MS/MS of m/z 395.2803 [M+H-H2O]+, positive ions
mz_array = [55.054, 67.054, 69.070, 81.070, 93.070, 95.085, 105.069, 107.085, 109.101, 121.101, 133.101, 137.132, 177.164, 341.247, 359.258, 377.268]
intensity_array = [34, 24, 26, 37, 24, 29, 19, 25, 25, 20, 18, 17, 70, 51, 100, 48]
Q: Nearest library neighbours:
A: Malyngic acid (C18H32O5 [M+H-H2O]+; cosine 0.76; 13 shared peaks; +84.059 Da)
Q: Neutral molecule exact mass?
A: 412.2825
Q: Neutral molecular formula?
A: C23H40O6
Q: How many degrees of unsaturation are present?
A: 4
Q: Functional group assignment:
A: carboxylic acid, alcohol
Q: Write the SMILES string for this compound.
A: CC(=CC(C)CC(CO)CC(C)CC(C)C(C)O)C=C(CC(C)C(=O)O)C(=O)O
Q: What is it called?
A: (2Z)-2-[(E)-11-hydroxy-6-(hydroxymethyl)-2,4,8,10-tetramethyldodec-2-enylidene]-4-methylpentanedioic acid
Q: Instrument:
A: Orbitrap ID-X
Q: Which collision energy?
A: NCE 15/20/60 merged
